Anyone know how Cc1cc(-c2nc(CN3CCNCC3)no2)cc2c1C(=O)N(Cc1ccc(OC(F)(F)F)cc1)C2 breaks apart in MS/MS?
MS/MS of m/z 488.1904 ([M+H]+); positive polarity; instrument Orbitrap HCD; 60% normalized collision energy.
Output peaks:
mz 42.0338 intens 27 <C2H4N+>
mz 44.0494 intens 80 <C2H6N+>
mz 56.0493 intens 397 <C3H6N+>
mz 70.0649 intens 453 <C4H8N+>
mz 83.0601 intens 36 <C4H7N2+>
mz 84.0680 intens 89 <C4H8N2+>
mz 97.0757 intens 39 <C5H9N2+>
mz 99.0915 intens 999 <C5H11N2+>
mz 175.0368 intens 25 <C8H6F3O+>
